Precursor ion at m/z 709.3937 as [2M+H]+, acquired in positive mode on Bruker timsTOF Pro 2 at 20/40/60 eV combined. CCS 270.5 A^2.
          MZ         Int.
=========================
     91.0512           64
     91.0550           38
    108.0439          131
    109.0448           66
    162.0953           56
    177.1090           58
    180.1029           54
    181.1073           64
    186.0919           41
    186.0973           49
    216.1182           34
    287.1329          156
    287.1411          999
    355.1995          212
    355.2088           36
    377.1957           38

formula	C21H26N2O3
smiles	C1(Oc2ncccc2CNC(=O)C(C)OCc2ccccc2)CCCC1
